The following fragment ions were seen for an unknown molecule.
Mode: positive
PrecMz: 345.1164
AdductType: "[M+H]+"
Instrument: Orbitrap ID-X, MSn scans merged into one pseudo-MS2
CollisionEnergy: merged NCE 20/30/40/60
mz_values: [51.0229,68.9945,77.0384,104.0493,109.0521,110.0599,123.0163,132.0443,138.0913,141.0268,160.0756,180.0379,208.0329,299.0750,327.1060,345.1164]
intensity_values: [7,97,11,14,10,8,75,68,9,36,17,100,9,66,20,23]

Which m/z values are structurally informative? 77.0384 = phenyl. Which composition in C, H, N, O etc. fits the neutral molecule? C14H15F3N4O3. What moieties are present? amide; benzene ring; trifluoromethyl. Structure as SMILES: CCOc1ccccc1NC(=O)Cn1nc(C(F)(F)F)n(C)c1=O.
